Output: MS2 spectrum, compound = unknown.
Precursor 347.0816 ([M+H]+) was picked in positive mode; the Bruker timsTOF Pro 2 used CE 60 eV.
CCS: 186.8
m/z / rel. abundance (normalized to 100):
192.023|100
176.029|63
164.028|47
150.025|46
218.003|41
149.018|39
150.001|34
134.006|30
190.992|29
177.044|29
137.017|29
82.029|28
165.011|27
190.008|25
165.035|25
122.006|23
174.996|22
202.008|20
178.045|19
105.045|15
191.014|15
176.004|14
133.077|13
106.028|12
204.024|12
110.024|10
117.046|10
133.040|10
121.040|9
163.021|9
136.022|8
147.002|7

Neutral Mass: 346.0736
Precursor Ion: C15H15N4O4S+
Fragments: 218.003 C9H4N3O2S+, 192.023 C8H6N3OS+, 176.029 C8H6N3S+, 164.028 C7H6N3S+, 150.025 C7H6N2S+
Formula: C15H14N4O4S
Rdbe: 11
Groups: amide, carbamate, benzene ring, thiazole
Smiles: CCOC(=O)Nc1nc2ccc(NC(=O)c3cc(C)no3)cc2s1
